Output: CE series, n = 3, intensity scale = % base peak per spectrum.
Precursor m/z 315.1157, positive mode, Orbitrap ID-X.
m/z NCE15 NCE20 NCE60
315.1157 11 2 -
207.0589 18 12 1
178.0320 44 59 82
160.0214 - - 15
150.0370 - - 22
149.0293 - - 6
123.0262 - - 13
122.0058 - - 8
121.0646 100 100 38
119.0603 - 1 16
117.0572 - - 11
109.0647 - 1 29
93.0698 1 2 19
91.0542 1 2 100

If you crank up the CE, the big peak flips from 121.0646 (C8H9O+) to 91.0542 (C7H7+).
- Adduct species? [M+H]+
- Main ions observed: 207.0589 C10H11N2OS+; 178.0320 C9H8NOS+; 160.0214 C9H6NS+; 150.0370 C8H8NS+; 121.0646 C8H9O+; 117.0572 C8H7N+; 109.0647 C7H9O+; 93.0698 C7H9+
- Predicted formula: C17H18N2O2S
- Output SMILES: C(C)n1c(C(=O)NCc2ccccc2OC)cc2sccc21
- So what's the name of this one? 4-ETHYL-N-[(2-METHOXYPHENYL)METHYL]-4H-THIENO[3,2-B]PYRROLE-5-CARBOXAMIDE
